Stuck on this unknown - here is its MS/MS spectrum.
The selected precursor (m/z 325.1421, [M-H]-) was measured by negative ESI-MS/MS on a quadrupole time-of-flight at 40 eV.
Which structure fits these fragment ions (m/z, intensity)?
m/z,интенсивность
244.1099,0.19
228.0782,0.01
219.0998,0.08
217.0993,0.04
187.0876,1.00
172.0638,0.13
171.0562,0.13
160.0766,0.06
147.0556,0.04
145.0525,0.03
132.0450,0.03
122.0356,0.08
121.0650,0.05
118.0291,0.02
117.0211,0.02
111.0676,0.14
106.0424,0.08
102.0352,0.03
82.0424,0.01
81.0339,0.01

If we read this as [M-H]-, the neutral should be 325.1421 + 1.0073 = 326.1494 Da.
Mass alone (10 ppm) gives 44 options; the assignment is C16H18N6O2, error +0.8 ppm, RDBE 11.
Identify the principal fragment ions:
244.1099 C13H14N3O2-, loss of C3H3N3
187.0876 C11H11N2O-, loss of C5H6N4O
171.0562 C10H7N2O-, loss of C6H10N4O
111.0676 C4H7N4-, loss of C12H10N2O2
106.0424 C5H4N3-, loss of C11H13N3O2
The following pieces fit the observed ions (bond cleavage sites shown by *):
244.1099 *N(C)C(=O)c1cnn(Cc2ccc(OC)cc2)c1
187.0876 *c1cnn(Cc2ccc(OC)cc2)c1
171.0562 *Oc1ccc(Cn2cc(*)cn2)cc1
111.0676 *N(C)Cc1nnc[nH]1
Conclusion: 1-[(4-methoxyphenyl)methyl]-N-methyl-N-[(4H-1,2,4-triazol-3-yl)methyl]-1H-pyrazole-4-carboxamide, C16H18N6O2, COc1ccc(Cn2cc(C(=O)N(C)Cc3nnc[nH]3)cn2)cc1.
